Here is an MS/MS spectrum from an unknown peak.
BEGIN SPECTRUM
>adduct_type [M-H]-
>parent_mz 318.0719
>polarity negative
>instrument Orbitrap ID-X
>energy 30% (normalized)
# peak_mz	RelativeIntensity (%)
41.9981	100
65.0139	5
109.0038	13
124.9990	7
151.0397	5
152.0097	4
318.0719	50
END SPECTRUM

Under [M-H]-, neutral M equals 318.0719 + 1.0073 = 319.0792 Da.
5 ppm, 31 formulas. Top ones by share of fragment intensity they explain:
C9H14ClN7O4 -1.3 ppm, 100%
C14H13N3O6 -3.9 ppm, 100%
C10H9N9O4 +4.5 ppm, 100%
Coverage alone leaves C14H13N3O6 and C10H9N9O4 tied. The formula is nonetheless C14H13N3O6 (-3.9 ppm, RDBE 10).
With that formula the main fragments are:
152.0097 C5H2N3O3-, loss of C9H10O3
124.9990 C4HN2O3-, loss of C10H11NO3
109.0038 C4HN2O2-, loss of C10H11NO4
65.0139 C3HN2-, loss of C11H11NO6
41.9981 CNO-, loss of C13H12N2O5; cyanate
It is S.pombe lumazine synthase-IN-1, C14H13N3O6; SMILES string COc1ccc(C=Cc2[nH]c(=O)[nH]c(=O)c2[N+](=O)[O-])cc1OC.
